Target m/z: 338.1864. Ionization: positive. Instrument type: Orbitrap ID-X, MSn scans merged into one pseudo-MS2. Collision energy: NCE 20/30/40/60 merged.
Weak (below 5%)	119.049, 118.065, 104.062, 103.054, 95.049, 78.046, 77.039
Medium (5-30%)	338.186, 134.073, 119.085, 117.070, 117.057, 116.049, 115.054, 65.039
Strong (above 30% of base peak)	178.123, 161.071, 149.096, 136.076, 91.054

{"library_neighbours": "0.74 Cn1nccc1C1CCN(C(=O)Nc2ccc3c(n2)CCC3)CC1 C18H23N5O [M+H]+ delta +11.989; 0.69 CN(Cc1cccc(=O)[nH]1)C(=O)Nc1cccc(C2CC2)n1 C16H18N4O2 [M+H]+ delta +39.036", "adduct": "[M+H]+", "formula": "C20H23N3O2", "smiles": "COc1ccc2c(c1)CCN(C(=O)Nc1ccc3c(n1)CCC3)CC2"}
